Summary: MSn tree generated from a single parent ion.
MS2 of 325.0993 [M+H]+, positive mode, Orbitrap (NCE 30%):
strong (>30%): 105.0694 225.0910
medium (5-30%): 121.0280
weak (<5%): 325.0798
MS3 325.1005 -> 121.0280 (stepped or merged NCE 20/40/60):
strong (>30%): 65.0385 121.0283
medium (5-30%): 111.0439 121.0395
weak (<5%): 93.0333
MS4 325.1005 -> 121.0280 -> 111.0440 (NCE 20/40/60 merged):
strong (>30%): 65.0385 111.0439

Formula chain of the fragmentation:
C18H17N2O2S+ -(C11H12N2S)-> C7H5O2+
Which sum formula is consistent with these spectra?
C18H16N2O2S
SMILES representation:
O=C(Nc1nccs1)c1ccc(OCCc2ccccc2)cc1
